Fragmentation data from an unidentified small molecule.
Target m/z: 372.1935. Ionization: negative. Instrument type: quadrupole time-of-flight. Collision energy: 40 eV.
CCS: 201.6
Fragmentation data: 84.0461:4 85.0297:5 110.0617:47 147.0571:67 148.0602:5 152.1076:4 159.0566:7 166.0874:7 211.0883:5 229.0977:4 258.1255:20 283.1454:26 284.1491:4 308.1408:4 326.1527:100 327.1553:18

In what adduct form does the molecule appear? [M-H]-
Neutral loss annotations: C2H6O (ethanol) to 326.1527
Elemental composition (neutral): C20H27N3O4
What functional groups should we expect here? amide; carbamate; benzene ring; piperidine
Best-matching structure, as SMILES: c1ccc(NC(=O)OCC)c(C)c1NC(=O)C1CCCN(C(=O)C2CC2)C1
Name: ethyl N-[3-(1-cyclopropanecarbonylpiperidine-3-amido)-2-methylphenyl]carbamate
